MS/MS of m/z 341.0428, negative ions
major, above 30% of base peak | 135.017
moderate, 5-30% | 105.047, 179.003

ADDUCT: [M-H]-
CANDIDATE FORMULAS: C14H10ClF3N4O (+1.6 ppm), C11H7N10O2P (+2.8 ppm), C10H11FN8OS2 (+5.7 ppm); 126 CHNOPSFCl formulas within 10 ppm
FORMULA: C14H10ClF3N4O
FRAGMENTS: 179.003 C8H4ClN2O-, 135.017 C4H2F3N2-
SMILES: CC(c1nnc(-c2cccc(Cl)c2)o1)n1ccc(C(F)(F)F)n1
INSTRUMENT: Bruker timsTOF Pro 2
COLLISION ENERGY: 40 eV
CCS: 174.4
